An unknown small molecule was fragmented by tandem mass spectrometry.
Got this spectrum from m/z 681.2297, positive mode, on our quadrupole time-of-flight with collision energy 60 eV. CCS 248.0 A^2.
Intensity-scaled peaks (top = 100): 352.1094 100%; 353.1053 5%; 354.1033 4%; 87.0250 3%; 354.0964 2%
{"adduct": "[2M+Na]+", "formula": "C17H19N3O2S", "smiles": "CCC(=O)N1CCc2cc(C(=O)NCc3nc(C)cs3)ccc21"}
